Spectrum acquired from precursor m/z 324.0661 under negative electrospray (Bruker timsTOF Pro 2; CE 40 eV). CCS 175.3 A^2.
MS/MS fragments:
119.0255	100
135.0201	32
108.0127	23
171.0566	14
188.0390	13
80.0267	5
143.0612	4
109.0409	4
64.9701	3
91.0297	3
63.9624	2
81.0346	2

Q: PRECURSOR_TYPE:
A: [M-H]-
Q: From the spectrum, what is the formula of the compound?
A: C13H15N3O5S
Q: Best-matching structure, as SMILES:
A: c1(C(=O)Nc2ccncc2O)cc(S(=O)(=O)N(C)C)oc1C
Q: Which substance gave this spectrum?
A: 5-(dimethylsulfamoyl)-N-(3-hydroxypyridin-4-yl)-2-methylfuran-3-carboxamide
